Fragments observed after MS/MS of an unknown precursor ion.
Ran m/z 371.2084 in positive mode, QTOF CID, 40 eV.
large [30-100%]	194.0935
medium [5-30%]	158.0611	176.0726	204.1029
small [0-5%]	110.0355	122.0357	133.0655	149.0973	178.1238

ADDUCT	[M+H]+
NEUTRAL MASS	370.2005
PRECURSOR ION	C20H27N4O3+
FORMULA	C20H26N4O3
RDBE	10
GROUPS	urea; benzene ring; pyrazole
SMILES	CCOc1ccc2c(c1)CN(C(=O)Nc1ccnn1CC1CCOC1)CC2
